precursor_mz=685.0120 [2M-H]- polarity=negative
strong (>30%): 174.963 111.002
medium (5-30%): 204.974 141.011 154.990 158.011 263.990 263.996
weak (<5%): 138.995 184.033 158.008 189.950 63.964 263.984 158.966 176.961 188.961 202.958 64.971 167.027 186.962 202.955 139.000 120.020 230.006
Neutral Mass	343.0093
Formula	C11H12ClF2NO5S
Fragments	263.990 C9H8ClFNO3S-; 154.990 C7H4ClO2-; 141.011 C7H6ClO-; 63.964 O2S-
Smiles	COc1c(C(=O)O)cc(Cl)cc1S(=O)(=O)N(C)CC(F)F
Instrument	Bruker timsTOF Pro 2
Collision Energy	60 eV
Ccs	227.1
